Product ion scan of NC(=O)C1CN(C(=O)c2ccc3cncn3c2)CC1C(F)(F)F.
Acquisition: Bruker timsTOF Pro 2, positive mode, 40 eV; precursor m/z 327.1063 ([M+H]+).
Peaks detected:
92.0498|31, 117.0450|17 "C7H5N2+", 119.0371|32, 119.0609|32 "C7H7N2+", 120.0447|37, 136.0376|7 "C5H5F3N+", 138.0530|12 "C5H7F3N+", 145.0401|13 "C8H5N2O+", 147.0558|35 "C8H7N2O+", 161.0527|6 "C6H7F2N2O+", 166.0482|8 "C6H7F3NO+", 181.0589|13 "C6H8F3N2O+", 227.0798|8, 255.0745|11 "C12H10F3N2O+", 256.0824|92, 272.1012|100 "C12H13F3N3O+", 282.0860|9 "C13H11F3N3O+", 283.0732|6, 300.0960|12, 327.1071|79 "C14H14F3N4O2+"
Ion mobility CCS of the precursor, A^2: 171.2
